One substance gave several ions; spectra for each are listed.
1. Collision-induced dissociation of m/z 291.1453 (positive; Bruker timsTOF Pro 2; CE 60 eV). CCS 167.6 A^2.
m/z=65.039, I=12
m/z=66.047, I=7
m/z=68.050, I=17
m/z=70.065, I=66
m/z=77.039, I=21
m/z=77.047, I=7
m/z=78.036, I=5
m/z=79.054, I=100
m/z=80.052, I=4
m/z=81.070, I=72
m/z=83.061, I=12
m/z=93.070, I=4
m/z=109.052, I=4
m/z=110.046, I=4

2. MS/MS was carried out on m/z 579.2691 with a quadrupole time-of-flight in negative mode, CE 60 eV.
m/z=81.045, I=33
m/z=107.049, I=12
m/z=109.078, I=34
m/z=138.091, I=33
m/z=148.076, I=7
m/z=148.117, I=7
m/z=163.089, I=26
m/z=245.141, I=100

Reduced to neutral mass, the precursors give 290.1380 from 291.1453 as [M+H]+; 290.1382 from 579.2691 as [2M-H]-.
Question: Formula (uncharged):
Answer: C14H18N4O3
Question: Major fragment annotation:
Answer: from the [2M-H]- precursor, 245.141 C13H17N4O-, 148.076 C9H10NO-, 138.091 C8H12NO-, 107.049 C7H7O-
Question: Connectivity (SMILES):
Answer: O=C(O)c1cn(C2CCN(C(=O)C3CC=CCC3)C2)nn1
